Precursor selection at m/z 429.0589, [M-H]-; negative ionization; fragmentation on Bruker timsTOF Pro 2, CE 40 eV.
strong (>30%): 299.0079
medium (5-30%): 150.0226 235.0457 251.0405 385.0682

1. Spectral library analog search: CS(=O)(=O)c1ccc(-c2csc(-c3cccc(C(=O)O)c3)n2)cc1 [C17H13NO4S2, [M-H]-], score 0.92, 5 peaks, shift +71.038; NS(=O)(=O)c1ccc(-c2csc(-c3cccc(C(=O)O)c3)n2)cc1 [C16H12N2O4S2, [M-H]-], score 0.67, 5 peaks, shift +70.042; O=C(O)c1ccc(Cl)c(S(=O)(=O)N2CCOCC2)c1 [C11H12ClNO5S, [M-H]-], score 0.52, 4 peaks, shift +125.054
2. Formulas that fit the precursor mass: C20H18N2O5S2 (+1.1 ppm), C11H15ClF3N8O3P (+3.8 ppm), C12H16F6N2O6S (+6.6 ppm); 326 CHNOPSFCl formulas within 10 ppm
3. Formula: C20H18N2O5S2
4. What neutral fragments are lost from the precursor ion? CO2 (carbon dioxide) to 385.0682
5. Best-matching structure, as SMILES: C1COCCN1S(=O)(=O)c1ccc(-c2csc(-c3cccc(C(=O)O)c3)n2)cc1
6. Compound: 3-{4-[4-(morpholine-4-sulfonyl)phenyl]-1,3-thiazol-2-yl}benzoic acid
